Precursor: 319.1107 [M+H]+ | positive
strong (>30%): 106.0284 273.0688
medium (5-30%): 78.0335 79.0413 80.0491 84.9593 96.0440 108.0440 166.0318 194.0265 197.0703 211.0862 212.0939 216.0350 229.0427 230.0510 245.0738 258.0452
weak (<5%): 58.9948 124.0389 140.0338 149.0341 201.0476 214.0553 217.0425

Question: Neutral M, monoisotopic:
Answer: 318.1038
Question: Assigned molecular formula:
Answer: C16H18N2O3S
Question: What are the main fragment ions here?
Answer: 273.0688 C14H13N2O2S+; 230.0510 C12H10N2OS+; 194.0265 C9H8NO2S+; 106.0284 C6H4NO+; 79.0413 C5H5N+
Question: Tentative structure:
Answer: CCOC(=O)c1c(NC(=O)c2cccnc2)sc(C)c1CC
Question: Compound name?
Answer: GNF-Pf-1575
Question: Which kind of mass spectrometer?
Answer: Orbitrap ID-X
Question: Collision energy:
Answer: NCE 60
